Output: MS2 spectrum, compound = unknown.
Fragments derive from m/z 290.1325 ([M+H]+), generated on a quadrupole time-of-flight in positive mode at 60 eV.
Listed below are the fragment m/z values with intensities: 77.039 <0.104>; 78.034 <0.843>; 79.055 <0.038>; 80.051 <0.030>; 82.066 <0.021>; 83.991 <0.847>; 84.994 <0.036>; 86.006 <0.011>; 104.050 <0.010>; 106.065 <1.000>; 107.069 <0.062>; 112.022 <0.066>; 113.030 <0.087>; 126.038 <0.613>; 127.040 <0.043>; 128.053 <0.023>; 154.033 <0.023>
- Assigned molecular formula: C15H19N3OS
- Enter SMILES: CC(C)c1ncc(C(=O)N(C)C(C)c2ccccn2)s1
